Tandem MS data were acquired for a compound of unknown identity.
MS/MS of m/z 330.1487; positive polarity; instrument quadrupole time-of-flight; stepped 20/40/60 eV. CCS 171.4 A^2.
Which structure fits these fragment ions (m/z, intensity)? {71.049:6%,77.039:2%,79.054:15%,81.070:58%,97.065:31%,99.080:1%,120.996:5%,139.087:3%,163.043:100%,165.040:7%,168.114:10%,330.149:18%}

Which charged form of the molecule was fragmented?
[M+H]+
Q: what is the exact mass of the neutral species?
329.1409
Precursor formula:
C14H24N3O4S+
Which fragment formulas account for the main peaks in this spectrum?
168.114 C8H14N3O+; 163.043 C6H11O3S+; 120.996 C3H5O3S+; 97.065 C6H9O+; 81.070 C6H9+; 79.054 C6H7+; 71.049 C4H7O+
Which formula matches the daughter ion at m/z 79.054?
C6H7+
Which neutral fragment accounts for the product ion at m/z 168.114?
C6H10O3S
Formula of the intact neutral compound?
C14H23N3O4S
Q: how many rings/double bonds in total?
5
functional_groups:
sulfonamide; piperidine
Structure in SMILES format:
Cc1noc(C2CCCN(S(=O)(=O)CCC3CCCO3)C2)n1
Identify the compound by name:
3-(3-methyl-1,2,4-oxadiazol-5-yl)-1-[2-(oxolan-2-yl)ethanesulfonyl]piperidine
